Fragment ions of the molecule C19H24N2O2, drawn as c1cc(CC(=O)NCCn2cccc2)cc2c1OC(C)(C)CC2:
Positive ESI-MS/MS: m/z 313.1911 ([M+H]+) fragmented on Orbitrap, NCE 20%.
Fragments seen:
111.0916	999	C6H11N2+
175.1118	968	C12H15O+
313.1908	659	C19H25N2O2+
246.1486	564	C15H20NO2+
296.1644	126	C19H22NO2+
257.1281	113	C15H17N2O2+
229.1335	78	C14H17N2O+
